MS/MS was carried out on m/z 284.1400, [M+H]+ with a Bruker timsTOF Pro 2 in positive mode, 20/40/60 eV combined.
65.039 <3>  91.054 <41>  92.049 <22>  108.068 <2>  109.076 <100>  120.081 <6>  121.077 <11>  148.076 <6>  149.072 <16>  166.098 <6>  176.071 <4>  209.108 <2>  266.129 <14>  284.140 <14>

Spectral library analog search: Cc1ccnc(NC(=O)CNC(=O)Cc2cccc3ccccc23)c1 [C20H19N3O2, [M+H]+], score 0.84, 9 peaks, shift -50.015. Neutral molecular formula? C16H17N3O2. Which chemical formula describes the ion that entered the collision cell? C16H18N3O2+. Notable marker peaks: 91.054 = benzyl/tropylium. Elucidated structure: Cc1ccnc(NC(=O)CNC(=O)Cc2ccccc2)c1.
